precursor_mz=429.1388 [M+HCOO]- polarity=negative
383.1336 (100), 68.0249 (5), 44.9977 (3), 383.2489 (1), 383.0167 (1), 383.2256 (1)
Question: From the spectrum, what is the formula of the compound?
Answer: C17H19F3N4O3
Question: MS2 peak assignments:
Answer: 383.1336 C17H18F3N4O3-, 68.0249 C2H2N3-
Question: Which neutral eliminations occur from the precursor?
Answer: CH2O2 (formic acid from the adduct) to 383.1336
Question: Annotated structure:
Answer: O=C(CCn1ccnn1)NC1(c2cccc(OC(F)(F)F)c2)CCOCC1
Question: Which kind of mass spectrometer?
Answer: Orbitrap ID-X
Question: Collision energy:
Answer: NCE 20%
